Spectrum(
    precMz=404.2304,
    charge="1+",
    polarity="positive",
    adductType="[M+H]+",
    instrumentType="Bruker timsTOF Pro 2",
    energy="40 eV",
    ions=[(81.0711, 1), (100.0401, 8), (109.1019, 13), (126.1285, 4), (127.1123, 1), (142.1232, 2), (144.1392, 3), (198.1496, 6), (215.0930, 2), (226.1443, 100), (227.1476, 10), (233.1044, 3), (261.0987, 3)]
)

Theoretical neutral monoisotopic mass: 403.2220. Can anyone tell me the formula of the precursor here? C20H30N5O4+. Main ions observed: 226.1443 C12H20NO3+, 109.1019 C8H13+, 100.0401 C4H6NO2+. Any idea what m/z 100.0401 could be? C4H6NO2+. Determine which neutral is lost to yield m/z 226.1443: C8H10N4O. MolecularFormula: C20H29N5O4. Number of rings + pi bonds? 9. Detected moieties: amide, alcohol, pyridine, pyrrolidine, imidazole. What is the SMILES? CCCC1(CO)CCN(C(=O)CCC(=O)Nc2ccc3c(n2)n(C)c(=O)n3C)C1.
